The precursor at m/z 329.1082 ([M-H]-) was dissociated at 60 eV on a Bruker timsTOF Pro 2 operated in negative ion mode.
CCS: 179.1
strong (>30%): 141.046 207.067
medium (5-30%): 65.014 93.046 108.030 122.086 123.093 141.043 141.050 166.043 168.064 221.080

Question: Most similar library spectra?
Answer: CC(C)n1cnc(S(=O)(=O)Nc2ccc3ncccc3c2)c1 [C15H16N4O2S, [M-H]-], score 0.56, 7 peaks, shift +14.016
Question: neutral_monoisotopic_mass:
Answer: 330.1150
Question: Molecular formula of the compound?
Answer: C16H18N4O2S
Question: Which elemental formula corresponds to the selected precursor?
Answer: C16H17N4O2S-
Question: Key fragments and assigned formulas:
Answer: 123.093 C7H11N2-, 93.046 C5H5N2-, 65.014 C3HN2-
Question: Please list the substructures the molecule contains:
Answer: aniline nitrogen, sulfonamide, benzene ring, pyridine, imidazole
Question: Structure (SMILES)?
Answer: CCC(C)n1cnc(S(=O)(=O)Nc2ccc3ncccc3c2)c1
Question: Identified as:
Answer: 1-(butan-2-yl)-N-(quinolin-6-yl)-1H-imidazole-4-sulfonamide
